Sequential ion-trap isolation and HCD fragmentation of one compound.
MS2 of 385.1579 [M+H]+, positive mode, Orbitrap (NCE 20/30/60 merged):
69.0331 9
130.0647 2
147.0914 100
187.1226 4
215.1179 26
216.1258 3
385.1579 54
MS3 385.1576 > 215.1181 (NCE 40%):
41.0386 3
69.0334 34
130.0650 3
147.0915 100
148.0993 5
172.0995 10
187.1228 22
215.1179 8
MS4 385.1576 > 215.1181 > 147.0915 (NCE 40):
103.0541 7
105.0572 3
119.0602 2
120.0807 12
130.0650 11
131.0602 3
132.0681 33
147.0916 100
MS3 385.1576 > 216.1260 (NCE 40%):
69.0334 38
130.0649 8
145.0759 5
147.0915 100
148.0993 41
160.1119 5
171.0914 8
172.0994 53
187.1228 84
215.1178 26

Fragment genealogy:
C21H25N2O3S+ -(C8H10O2S)-> C13H15N2O+ -(C4H4O)-> C9H11N2+
C21H25N2O3S+ -(C8H9O2S)-> C13H16N2O+
{"formula": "C21H24N2O3S", "smiles": "Cc1ccc(S(=O)(=O)Nc2ccc3c(c2)CCCN3C(=O)C2CC2)cc1C"}
